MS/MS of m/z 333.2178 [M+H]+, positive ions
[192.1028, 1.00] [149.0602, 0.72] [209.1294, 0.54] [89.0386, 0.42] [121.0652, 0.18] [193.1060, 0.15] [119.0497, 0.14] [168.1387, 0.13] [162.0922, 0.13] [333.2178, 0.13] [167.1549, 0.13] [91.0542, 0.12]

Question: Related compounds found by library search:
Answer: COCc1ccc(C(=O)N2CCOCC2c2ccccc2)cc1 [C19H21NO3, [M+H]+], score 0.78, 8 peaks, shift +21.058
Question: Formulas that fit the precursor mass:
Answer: C19H28N2O3 (+1.6 ppm), C16H29FN2O4 (-1.8 ppm), C16H32N2O3S (-8.5 ppm), C14H26F2N6O (-9.3 ppm); 18 CHNOPSFCl formulas within 10 ppm
Question: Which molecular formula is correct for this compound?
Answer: C19H28N2O3
Question: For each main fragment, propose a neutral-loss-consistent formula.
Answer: 209.1294 C11H17N2O2+; 192.1028 C11H14NO2+; 149.0602 C9H9O2+; 121.0652 C8H9O+; 89.0386 C7H5+
Question: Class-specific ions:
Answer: 91.0542 = benzyl/tropylium
Question: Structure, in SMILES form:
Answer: c1ccc(COC)cc1C(=O)NCCNC(=O)CC1CCCCC1
Question: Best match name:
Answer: 2-cyclohexyl-N-(2-{[3-(methoxymethyl)phenyl]formamido}ethyl)acetamide
Question: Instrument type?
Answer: Bruker timsTOF Pro 2
Question: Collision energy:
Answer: 20/40/60 eV combined
Question: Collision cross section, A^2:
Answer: 193.1
